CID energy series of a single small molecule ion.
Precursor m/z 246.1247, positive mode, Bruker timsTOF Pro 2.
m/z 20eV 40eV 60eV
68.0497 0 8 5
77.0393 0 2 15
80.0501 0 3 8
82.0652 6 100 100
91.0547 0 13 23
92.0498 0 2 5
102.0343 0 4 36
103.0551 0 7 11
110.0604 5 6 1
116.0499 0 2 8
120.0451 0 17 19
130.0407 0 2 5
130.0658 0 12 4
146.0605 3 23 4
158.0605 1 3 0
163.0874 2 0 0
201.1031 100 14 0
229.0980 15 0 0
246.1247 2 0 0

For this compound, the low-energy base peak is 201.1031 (C12H13N2O+) and the high-energy base peak is 82.0652 (C5H8N+).
Adduct: [M+H]+
Formula: C13H15N3O2
Smiles: C(#N)c1ccccc1OCCNC1(C(N)=O)CC1
Name: 1-{[2-(2-cyanophenoxy)ethyl]amino}cyclopropane-1-carboxamide
